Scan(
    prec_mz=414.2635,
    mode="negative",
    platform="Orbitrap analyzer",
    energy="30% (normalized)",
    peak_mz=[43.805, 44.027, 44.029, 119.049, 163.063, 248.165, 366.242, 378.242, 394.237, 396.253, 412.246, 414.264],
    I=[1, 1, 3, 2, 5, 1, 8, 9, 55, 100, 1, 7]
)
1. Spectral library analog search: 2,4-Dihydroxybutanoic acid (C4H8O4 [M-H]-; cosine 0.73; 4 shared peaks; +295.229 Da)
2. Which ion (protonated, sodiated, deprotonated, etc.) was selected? [M-H]-
3. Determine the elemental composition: C25H37NO4
4. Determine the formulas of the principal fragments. 396.253 C25H34NO3-; 378.242 C25H32NO2-; 366.242 C24H32NO2-; 163.063 C9H9NO2-
5. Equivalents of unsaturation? 8
6. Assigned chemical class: Benzenoids > Benzene and substituted derivatives > Benzyl alcohols
7. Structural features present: phenol; alcohol; secondary amine; benzene ring
8. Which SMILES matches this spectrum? OCc1cc(C(O)CNCCCCCCOCCCCc2ccccc2)ccc1O
9. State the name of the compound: salmeterol
